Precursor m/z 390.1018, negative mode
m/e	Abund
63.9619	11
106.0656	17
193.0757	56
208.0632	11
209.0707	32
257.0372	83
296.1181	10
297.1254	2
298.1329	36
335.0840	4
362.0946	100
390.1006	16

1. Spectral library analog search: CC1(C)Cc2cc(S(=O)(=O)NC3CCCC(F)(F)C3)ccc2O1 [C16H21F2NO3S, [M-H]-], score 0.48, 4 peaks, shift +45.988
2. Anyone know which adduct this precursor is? [M-H]-
3. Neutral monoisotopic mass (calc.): 391.1103
4. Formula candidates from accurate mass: C22H18ClN3O2 (+0.8 ppm), C12H21N7O4S2 (-1.5 ppm), C10H21ClF2N7O3P (-2.4 ppm), C20H17N5O2S (-3.1 ppm), C15H15ClFN9O (+4.8 ppm); 69 CHNOPSFCl formulas within 5 ppm
5. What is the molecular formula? C20H17N5O2S
6. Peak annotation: 106.0656 C7H8N-, 63.9619 O2S-
7. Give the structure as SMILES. Cc1ccccc1NS(=O)(=O)c1ccc(-c2ccc(-n3cnnn3)cc2)cc1
8. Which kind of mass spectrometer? Orbitrap ID-X
9. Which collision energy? merged NCE 20/30/60
